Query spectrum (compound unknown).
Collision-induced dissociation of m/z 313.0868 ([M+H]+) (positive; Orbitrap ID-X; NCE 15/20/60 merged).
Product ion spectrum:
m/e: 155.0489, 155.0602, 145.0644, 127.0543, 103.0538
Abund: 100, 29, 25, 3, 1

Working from [M+H]+: M = 313.0868 - 1.0073 = 312.0795 Da.
Taking C14H12N6OS from the 35 candidates at 5 ppm (+0.6 ppm error, RDBE 12).
Fragment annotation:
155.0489 C11H7O+, loss of C3H6N6S
127.0543 C10H7+, loss of C4H6N6OS
We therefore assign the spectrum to Cn1nnc(NC(=S)NC(=O)c2cccc3ccccc23)n1, a compound of formula C14H12N6OS.
